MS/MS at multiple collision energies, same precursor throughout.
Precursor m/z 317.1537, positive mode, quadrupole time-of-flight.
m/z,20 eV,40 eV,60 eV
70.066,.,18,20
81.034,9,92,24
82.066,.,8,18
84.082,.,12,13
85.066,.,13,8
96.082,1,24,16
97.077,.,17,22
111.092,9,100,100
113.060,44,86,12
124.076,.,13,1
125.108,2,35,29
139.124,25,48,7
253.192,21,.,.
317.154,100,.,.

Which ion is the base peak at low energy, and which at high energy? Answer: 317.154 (C14H25N2O4S+) and 111.092 (C6H11N2+), respectively.
What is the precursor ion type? [M+H]+. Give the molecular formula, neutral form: C14H24N2O4S. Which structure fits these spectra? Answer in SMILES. COC(=O)C1(CS(=O)(=O)N2CCN(C3CC3)CC2C)CC1. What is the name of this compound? methyl 1-{[(4-cyclopropyl-2-methylpiperazin-1-yl)sulfonyl]methyl}cyclopropane-1-carboxylate.
